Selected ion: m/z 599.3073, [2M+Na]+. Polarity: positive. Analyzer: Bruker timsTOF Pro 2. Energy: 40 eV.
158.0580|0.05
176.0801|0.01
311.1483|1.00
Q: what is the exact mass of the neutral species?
288.1586
From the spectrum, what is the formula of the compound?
C15H20N4O2
Molecular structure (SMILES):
Cc1cc(C)n(CC(=O)NCc2c(C)cc(C)[nH]c2=O)n1
